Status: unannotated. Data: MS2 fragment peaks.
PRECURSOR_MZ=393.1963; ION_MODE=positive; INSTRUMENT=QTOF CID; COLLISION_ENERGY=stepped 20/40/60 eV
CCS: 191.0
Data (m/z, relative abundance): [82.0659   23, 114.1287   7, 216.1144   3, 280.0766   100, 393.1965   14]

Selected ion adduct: [M+H]+. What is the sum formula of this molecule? C19H28N4O3S. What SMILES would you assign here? CC1CC(C)CN(S(=O)(=O)N2CCC(n3c(=O)[nH]c4ccccc43)CC2)C1.
